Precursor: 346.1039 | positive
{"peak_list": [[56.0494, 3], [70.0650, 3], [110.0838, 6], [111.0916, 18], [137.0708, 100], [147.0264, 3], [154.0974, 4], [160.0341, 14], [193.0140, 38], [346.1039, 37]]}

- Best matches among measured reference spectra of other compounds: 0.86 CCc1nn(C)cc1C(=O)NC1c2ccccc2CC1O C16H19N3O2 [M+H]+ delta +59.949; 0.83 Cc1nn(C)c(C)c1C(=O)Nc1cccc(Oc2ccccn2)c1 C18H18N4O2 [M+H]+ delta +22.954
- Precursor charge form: [M+H]+
- exact_mass_neutral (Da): 345.0970
- Assigned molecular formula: C17H19N3OS2
- For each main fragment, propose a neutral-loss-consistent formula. 193.0140 C10H9S2+; 154.0974 C7H12N3O+; 137.0708 C7H9N2O+; 111.0916 C6H11N2+; 110.0838 C6H10N2+
- Notes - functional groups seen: amide, thiophene, pyrazole
- Structure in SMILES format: Cc1nn(C)c(C)c1C(=O)NCCc1ccc(-c2cccs2)s1
- Library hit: N-(2-{[2,2'-bithiophene]-5-yl}ethyl)-1,3,5-trimethyl-1H-pyrazole-4-carboxamide
- Instrument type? Orbitrap ID-X
- Collision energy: stepped or merged NCE 20/30/60
